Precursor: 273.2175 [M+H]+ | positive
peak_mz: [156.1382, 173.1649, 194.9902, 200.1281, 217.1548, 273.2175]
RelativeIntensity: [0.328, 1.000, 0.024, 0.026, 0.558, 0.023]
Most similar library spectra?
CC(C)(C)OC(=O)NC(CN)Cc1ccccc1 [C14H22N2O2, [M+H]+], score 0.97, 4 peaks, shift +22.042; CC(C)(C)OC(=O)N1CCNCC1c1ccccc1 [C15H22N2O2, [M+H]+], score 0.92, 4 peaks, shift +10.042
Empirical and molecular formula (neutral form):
C14H28N2O3
Can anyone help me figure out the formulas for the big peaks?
217.1548 C10H21N2O3+; 173.1649 C9H21N2O+; 156.1382 C9H18NO+
Which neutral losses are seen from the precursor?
C4H8 (butene) to 217.1548; C5H8O2 (a Boc group, as isobutene + CO2) to 173.1649
How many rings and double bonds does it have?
2
Key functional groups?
primary amine, carbamate
Inferred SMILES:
NCC(CC1CCCOC1)N(C)C(=O)OC(C)(C)C
Instrument:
Orbitrap ID-X
Energy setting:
NCE 20
